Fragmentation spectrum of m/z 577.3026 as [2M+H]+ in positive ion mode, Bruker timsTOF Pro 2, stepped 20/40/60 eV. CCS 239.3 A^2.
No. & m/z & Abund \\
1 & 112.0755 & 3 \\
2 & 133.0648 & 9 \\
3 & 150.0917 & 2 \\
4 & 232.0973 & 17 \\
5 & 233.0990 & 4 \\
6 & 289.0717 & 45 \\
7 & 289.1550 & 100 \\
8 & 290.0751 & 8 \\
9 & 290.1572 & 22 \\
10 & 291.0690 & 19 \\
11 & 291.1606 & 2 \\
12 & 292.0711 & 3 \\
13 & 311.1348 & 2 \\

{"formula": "C16H20N2O3", "fragments": "289.1550 C16H21N2O3+, 232.0973 C13H14NO3+, 133.0648 C9H9O+, 112.0755 C6H10NO+", "groups": "amide, lactam, benzene ring", "smiles": "CCN1CC(C(=O)NC2COc3ccccc3C2)CC1=O"}
